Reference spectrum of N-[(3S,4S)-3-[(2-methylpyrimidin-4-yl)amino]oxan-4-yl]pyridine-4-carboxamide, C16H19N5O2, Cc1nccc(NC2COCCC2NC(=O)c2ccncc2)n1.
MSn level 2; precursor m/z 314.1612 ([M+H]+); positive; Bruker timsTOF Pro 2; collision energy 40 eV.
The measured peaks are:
78.0349 108
83.0498 255
93.0454 65
95.0611 74
106.0295 457
109.0767 61
110.0719 999
122.0722 375
136.0879 231
162.1034 294
164.0826 414
174.1034 250
192.1139 658
296.1514 186
314.1621 267
